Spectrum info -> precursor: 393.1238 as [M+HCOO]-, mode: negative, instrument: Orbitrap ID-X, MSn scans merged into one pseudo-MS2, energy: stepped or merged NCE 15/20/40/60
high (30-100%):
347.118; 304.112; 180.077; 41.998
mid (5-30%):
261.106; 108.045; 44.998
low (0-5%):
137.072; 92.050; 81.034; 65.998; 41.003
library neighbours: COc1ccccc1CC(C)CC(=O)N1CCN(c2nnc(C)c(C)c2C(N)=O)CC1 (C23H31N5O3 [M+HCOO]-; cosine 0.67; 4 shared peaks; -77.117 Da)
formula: C16H20N4O3S
fragments: 347.118 C16H19N4O3S-; 180.077 C8H10N3O2-; 41.998 CNO-
smiles: CC(Cc1ccsc1)NC(=O)NCc1cn(C2CC2)c(=O)[nH]c1=O
